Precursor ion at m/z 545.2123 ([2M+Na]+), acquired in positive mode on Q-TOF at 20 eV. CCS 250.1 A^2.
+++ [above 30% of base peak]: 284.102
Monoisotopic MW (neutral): 261.1113. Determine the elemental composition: C13H15N3O3. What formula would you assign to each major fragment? 284.102 C13H15N3NaO3+.
